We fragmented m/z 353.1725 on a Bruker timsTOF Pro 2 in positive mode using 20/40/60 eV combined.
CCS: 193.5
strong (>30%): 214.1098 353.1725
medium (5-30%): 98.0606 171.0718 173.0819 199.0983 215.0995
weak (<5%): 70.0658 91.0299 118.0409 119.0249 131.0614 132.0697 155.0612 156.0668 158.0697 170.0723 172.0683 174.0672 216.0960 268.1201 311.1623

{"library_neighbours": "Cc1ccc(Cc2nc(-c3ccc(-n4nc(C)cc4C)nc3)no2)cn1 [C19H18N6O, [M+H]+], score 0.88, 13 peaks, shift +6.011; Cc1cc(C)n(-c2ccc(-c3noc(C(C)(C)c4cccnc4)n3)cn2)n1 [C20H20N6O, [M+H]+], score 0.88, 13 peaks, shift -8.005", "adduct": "[M+H]+", "formula": "C18H20N6O2", "fragments": "214.1098 C11H12N5+; 199.0983 C11H11N4+; 98.0606 C5H8NO+", "smiles": "CC(=O)N1CCC(c2nc(-c3ccc(-n4nc(C)cc4C)nc3)no2)C1"}
